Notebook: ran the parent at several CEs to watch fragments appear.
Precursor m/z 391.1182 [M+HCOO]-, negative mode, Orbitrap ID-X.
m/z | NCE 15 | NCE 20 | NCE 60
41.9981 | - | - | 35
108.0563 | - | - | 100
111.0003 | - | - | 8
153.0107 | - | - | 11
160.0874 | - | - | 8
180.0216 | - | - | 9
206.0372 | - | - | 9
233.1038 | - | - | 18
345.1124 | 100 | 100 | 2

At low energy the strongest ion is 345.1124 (C17H18ClN4O2-), but at high energy 108.0563 (C5H6N3-) outgrows it.
Question: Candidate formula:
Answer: C17H19ClN4O2
Question: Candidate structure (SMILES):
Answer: Cc1nccc(NC2COCCC2NC(=O)c2ccc(Cl)cc2)n1
